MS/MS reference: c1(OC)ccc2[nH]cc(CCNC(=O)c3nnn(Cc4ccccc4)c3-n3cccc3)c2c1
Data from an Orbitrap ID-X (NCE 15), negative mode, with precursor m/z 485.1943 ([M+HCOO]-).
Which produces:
{439.189, 100} (C25H23N6O2-)
{44.998, 95}
{411.183, 25}
{238.098, 10}
{171.055, 10}
{344.140, 4}
